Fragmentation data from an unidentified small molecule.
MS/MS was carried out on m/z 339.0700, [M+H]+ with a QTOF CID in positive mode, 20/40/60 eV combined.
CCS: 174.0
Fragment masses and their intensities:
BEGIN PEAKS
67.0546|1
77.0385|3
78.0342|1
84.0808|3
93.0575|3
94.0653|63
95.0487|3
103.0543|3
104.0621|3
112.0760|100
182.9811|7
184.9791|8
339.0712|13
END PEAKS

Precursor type [M+H]+; M(neutral) = 339.0700 - 1.0073 = 338.0627 Da.
The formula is C15H19BrN2O2 (-0.8 ppm, RDBE 7).
Sub-formulas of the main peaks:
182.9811 C8H8Br+, loss of C7H12N2O2
112.0760 C6H10NO+, loss of C9H10BrNO
104.0621 C8H8+, loss of C7H12BrN2O2
94.0653 C6H8N+, loss of C9H12BrNO2
77.0385 C6H5+, loss of C9H15BrN2O2; phenyl
These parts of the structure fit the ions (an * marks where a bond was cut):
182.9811 *Cc1cccc(Br)c1C
112.0760 *C1CC2OCCC2N1
104.0621 *Cc1cccc(*)c1C
Identified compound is rac-(3aR,5R,6aR)-N-[(3-bromo-2-methylphenyl)methyl]-hexahydro-2H-furo[3,2-b]pyrrole-5-carboxamide; C15H19BrN2O2; Cc1c(Br)cccc1CNC(=O)C1CC2OCCC2N1
No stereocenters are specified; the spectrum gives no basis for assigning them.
